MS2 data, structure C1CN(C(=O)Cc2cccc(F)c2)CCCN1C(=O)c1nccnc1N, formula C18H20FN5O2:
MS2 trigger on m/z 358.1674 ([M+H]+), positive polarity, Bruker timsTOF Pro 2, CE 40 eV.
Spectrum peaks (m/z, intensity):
84.080:71[C5H10N+] 94.040:748[C4H4N3+] 101.108:264[C5H13N2+] 109.045:758[C7H6F+] 122.035:596[C5H4N3O+] 127.087:94[C6H11N2O+] 151.062:869[C6H7N4O+] 164.070:62 165.077:382[C7H9N4O+] 179.093:999[C8H11N4O+] 194.098:217[C11H13FNO+] 204.124:115[C10H14N5+] 205.109:128[C10H13N4O+] 222.135:982[C10H16N5O+] 237.140:92[C13H18FN2O+] 258.067:56
Ion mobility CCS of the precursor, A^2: 172.7
